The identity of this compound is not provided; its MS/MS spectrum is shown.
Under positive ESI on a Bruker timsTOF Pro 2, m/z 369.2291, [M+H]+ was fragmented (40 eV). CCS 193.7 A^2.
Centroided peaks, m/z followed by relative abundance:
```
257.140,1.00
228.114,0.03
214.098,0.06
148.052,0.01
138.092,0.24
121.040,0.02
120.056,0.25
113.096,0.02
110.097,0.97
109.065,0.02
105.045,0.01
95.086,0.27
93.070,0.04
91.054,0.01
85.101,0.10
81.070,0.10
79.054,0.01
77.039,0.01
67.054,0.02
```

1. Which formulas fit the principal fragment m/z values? 257.140 C14H17N4O+; 138.092 C8H12NO+; 120.056 C6H6N3+; 110.097 C7H12N+; 95.086 C7H11+
2. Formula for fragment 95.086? C7H11+
3. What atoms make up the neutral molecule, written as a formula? C21H28N4O2
4. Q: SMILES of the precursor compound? CC(C)C(C)CC(=O)N1CC2CCCC2(c2nc(-c3cccnc3)no2)C1
